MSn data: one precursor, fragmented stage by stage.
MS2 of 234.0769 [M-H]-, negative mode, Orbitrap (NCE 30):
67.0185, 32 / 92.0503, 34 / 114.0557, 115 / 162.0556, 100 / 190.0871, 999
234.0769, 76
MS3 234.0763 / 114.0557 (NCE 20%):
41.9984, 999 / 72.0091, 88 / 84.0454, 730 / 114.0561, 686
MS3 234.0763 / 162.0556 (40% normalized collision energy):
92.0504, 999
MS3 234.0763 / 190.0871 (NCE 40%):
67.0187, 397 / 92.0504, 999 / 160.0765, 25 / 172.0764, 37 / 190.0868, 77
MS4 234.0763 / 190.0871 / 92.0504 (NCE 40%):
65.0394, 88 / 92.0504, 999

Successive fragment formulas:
C12H12NO4-, minus C7H4O2 gives C5H8NO2-
C12H12NO4-, minus C3H4O2 gives C9H8NO2-
C12H12NO4-, minus CO2 gives C11H12NO2-, minus C5H6O2 gives C6H6N-
FORMULA	C12H13NO4
SMILES	O=C(O)c1cccc(NC(=O)C2CCCO2)c1
